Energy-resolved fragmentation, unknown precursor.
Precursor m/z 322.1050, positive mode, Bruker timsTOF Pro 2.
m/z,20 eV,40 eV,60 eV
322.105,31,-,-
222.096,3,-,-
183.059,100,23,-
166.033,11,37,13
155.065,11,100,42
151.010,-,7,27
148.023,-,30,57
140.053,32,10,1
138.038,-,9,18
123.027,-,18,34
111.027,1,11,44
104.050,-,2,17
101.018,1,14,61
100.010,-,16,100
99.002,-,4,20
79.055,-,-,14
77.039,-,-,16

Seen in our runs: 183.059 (C8H11N2OS+) tops the low-energy scan, 100.010 (C3H4N2S+) tops the high-energy scan.
1. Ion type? [M+H]+
2. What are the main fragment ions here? 183.059 C8H11N2OS+; 166.033 C8H8NOS+; 155.065 C7H11N2S+; 151.010 C7H5NOS+; 148.023 C8H6NS+; 140.053 C7H10NS+; 138.038 C7H8NS+; 123.027 C7H7S+
3. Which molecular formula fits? C15H19N3OS2
4. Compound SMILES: CC(C)C(Sc1ncc[nH]1)C(=O)N1CCc2sccc2C1
